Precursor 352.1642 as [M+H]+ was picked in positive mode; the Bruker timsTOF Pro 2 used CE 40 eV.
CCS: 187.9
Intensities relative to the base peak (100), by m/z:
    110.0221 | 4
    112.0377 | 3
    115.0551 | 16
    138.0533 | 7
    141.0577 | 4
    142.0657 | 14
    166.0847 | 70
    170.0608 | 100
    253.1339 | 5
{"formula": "C18H20F3N3O", "groups": "amide; tertiary amine; nitrile; benzene ring; piperidine; trifluoromethyl", "smiles": "N#CC1(c2ccc(C(=O)NC3CCCN(CC(F)(F)F)C3)cc2)CC1"}
